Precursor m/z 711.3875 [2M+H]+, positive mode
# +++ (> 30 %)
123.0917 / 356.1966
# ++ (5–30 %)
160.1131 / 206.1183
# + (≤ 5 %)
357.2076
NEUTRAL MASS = 355.1896
FORMULA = C20H25N3O3
SMILES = Cc1nn(C)c(C)c1CC(=O)N1CCC(C(=O)O)(c2ccccc2)CC1
INSTRUMENT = Bruker timsTOF Pro 2
COLLISION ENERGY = 60 eV
CCS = 270.1
